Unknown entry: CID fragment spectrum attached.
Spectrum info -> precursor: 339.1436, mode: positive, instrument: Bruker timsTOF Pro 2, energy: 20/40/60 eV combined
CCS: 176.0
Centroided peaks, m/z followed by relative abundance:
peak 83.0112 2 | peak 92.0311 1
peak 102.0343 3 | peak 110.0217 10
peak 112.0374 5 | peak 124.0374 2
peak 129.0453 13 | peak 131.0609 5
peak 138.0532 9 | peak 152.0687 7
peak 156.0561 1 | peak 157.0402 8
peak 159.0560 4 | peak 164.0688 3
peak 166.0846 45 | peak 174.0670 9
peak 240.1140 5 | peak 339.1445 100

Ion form [M+H]+; neutral M computed as 339.1436 - 1.0073 = 338.1363.
Within 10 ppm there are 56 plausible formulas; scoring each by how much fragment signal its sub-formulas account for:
C16H17F3N4O +2.6 ppm, 100%
C14H14N10O +3.3 ppm, 99%
C11H18N10OS -6.7 ppm, 100%
Equal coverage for C16H17F3N4O and C11H18N10OS in the MS/MS; the formula we report is C16H17F3N4O (+2.6 ppm, RDBE 9).
Diagnostic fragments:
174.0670 C9H8N3O+, loss of C7H10F3N
166.0846 C7H11F3N+, loss of C9H7N3O
138.0532 C5H7F3N+, loss of C11H11N3O
129.0453 C8H5N2+, loss of C8H13F3N2O
110.0217 C3H3F3N+, loss of C13H15N3O
Structural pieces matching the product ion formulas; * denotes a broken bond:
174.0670 *NC(=O)c1ccnc2ccncc12
166.0846 *C1CCCN(CC(F)(F)F)C1
129.0453 *c1ccnc2ccncc12
The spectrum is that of N-[1-(2,2,2-trifluoroethyl)piperidin-3-yl]-1,6-naphthyridine-4-carboxamide, C16H17F3N4O, SMILES O=C(NC1CCCN(CC(F)(F)F)C1)c1ccnc2ccncc12.
